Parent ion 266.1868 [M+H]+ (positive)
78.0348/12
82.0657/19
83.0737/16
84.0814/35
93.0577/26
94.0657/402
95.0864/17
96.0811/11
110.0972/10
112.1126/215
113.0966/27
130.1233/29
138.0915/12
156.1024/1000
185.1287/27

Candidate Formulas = C7H23N9S (-0.7 ppm), C14H23N3O2 (+1.9 ppm), C11H24FN3O3 (-2.4 ppm), C9H24ClN7 (+5.1 ppm), C7H20FN9O (+7.7 ppm); 7 CHNOPSFCl formulas within 10 ppm
Formula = C14H23N3O2
Fragments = 156.1024 C8H14NO2+, 112.1126 C7H14N+, 94.0657 C6H8N+, 84.0814 C5H10N+
Rdbe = 5
Groups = alcohol; urea; pyrrolidine
Smiles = CCC1(CO)CCCN1C(=O)NCc1cccn1C
Instrument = Bruker timsTOF Pro 2
Collision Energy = stepped 20/40/60 eV
Ccs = 165.9
